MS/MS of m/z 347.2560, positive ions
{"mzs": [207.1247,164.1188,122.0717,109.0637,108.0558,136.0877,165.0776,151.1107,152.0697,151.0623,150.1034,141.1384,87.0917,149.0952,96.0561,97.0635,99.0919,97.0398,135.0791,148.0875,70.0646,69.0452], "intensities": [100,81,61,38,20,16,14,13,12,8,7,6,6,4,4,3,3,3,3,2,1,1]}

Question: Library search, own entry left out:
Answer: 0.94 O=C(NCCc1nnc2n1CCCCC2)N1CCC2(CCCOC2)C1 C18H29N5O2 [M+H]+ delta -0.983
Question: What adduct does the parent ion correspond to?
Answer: [M+H]+
Question: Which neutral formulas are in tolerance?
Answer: C15H31FN6O2 (-1.5 ppm), C18H30N6O (+1.8 ppm), C16H35N4O2P (-3.0 ppm), C20H36F2S (-5.4 ppm), C13H30F4N6 (+5.5 ppm); 15 CHNOPSFCl formulas within 10 ppm
Question: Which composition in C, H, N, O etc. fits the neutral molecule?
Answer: C18H30N6O
Question: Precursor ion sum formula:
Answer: C18H31N6O+
Question: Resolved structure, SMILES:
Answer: O=C(NCCc1nnc2n1CCCCC2)N1CCN(CC2CC2)CC1
Question: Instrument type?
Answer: Bruker timsTOF Pro 2
Question: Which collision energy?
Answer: 60 eV
Question: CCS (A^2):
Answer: 179.2
